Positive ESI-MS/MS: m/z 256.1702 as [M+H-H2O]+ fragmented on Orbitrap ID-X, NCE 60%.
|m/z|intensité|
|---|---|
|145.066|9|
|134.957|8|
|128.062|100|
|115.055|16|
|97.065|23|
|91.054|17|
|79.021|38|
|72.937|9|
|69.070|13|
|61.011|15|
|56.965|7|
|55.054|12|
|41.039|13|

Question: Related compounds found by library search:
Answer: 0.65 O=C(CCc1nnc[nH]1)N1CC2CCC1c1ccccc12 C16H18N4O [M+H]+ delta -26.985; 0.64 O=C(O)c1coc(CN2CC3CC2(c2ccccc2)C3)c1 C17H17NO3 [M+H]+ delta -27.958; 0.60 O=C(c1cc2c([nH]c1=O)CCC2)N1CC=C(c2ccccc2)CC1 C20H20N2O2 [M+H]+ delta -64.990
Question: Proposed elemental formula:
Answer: C17H23NO2
Question: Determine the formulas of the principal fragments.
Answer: 128.062 C10H8+; 115.055 C9H7+; 97.065 C6H9O+; 91.054 C7H7+; 69.070 C5H9+
Question: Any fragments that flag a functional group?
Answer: 91.054 = benzyl/tropylium
Question: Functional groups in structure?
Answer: amide; benzene ring
Question: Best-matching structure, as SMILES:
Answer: CC1(C)CC1C(=O)NCC1CCC(c2ccccc2)O1
